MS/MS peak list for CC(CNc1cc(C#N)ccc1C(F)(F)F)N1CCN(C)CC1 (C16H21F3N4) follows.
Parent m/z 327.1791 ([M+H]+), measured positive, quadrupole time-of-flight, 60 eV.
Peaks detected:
- 70.066: I = 12
- 84.081: I = 13
- 97.077: I = 11
- 98.085: I = 17
- 98.097: I = 10
- 111.092: I = 6
- 125.020: I = 17
- 132.025: I = 10
- 152.031: I = 100
- 159.036: I = 42
- 179.042: I = 45
- 207.073: I = 11
